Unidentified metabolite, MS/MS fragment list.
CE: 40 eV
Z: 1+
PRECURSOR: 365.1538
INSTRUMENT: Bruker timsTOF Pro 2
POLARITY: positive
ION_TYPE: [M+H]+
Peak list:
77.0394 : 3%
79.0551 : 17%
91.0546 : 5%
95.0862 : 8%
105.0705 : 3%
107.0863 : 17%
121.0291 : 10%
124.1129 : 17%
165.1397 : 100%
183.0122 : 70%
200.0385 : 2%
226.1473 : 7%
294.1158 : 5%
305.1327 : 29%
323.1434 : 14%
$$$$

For [M+H]+ the neutral molecule weighs 365.1538 - 1.0073 = 364.1465.
Mass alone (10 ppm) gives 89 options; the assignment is C18H24N2O4S, error +2.3 ppm, RDBE 8.
Going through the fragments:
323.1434 C16H23N2O3S+, loss of ketene (C2H2O)
305.1327 C16H21N2O2S+, loss of C2H4O2
294.1158 C15H20NO3S+, loss of C3H5NO
183.0122 C8H7O3S+, loss of C10H18N2O
165.1397 C10H17N2+, loss of C8H8O4S
124.1129 C8H14N+, loss of C10H11NO4S
107.0863 C8H11+, loss of C10H14N2O4S
95.0862 C7H11+, loss of C11H14N2O4S
79.0551 C6H7+, loss of C12H18N2O4S
What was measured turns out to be CC(=O)N1CCCC1C1CCCN1C(=O)c1ccc(S(C)(=O)=O)cc1, i.e. C18H24N2O4S.
